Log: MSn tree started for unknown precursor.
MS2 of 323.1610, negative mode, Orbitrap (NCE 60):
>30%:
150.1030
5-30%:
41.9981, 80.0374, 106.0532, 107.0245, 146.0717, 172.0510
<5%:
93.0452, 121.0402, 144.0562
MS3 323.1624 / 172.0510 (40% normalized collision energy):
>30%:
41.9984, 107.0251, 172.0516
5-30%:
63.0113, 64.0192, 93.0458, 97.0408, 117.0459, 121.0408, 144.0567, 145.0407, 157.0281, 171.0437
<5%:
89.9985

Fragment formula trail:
C17H19N6O-, minus C8H13N3 gives C9H6N3O-
1. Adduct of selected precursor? [M-H]-
2. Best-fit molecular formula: C17H20N6O
3. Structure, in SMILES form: Cc1cc(NC(=O)N2CCCC(c3cn[nH]c3)C2)cn2ccnc12
